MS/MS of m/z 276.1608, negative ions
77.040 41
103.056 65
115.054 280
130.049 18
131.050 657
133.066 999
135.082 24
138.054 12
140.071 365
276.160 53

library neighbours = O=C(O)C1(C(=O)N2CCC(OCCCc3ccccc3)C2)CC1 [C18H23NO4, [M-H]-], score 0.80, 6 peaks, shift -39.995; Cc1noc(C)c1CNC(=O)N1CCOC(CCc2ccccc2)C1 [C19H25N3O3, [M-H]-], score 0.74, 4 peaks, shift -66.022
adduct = [M-H]-
formula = C16H23NO3
fragments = 140.071 C7H10NO2-, 133.066 C9H9O-, 115.054 C9H7-
rdbe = 6
smiles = CC(C(=O)O)N1CCC(OCCCc2ccccc2)C1
instrument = Bruker timsTOF Pro 2
collision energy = 40 eV
ccs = 171.5
